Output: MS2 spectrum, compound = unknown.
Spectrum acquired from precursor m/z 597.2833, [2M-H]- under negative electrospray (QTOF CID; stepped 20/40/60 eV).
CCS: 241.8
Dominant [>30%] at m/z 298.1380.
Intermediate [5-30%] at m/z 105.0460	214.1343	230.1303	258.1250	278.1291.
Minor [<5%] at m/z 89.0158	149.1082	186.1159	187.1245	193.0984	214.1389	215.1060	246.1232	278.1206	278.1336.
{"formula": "C14H19F2N3O2", "smiles": "C1CCCCC1c1cc(C(=O)N2CC(O)(C(F)F)C2)[nH]n1"}
